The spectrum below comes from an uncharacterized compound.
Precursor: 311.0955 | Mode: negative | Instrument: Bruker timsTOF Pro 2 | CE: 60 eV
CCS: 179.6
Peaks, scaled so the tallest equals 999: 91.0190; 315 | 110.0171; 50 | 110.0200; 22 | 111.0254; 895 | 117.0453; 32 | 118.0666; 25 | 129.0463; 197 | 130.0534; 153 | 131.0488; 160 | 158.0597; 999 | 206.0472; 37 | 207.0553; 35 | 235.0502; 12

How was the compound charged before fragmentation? [M-H]-. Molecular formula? C16H13FN4O2. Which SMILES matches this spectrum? Cn1cnc(-c2ccc(NC(=O)c3ccc(O)cc3F)cc2)n1.
